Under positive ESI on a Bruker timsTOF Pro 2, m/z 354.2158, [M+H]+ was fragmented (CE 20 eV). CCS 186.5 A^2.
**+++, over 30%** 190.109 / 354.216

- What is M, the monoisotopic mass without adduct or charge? 353.2076
- Which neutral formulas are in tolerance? C16H27F4N3O (-1.4 ppm), C17H23N9 (+2.5 ppm), C12H29FN7O2P (-5.4 ppm); 28 CHNOPSFCl formulas within 10 ppm
- Assigned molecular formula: C17H23N9
- Note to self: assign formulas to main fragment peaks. 190.109 C9H12N5+
- What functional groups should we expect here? tertiary amine; piperazine; pyrazole; pyrimidine
- Compound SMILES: C1CN(CCCNc2ncnc3c2cnn3C)CCN1c1ncccn1
